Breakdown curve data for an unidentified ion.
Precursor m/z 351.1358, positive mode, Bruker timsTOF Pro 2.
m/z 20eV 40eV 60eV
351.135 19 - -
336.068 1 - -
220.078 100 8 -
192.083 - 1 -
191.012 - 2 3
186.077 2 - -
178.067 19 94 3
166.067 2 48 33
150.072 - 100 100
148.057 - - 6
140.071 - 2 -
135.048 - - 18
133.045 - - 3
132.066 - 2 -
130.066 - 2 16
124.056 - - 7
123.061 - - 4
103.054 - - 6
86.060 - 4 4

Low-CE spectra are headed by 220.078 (C12H11FNO2+); high-CE spectra are headed by 150.072 (C9H9FN+).
{"adduct": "[M+H]+", "formula": "C17H19FN2O5", "smiles": "N1(CCC(=O)N2CCOC(C(=O)O)C2)C(=O)CCc2cc(F)ccc21"}
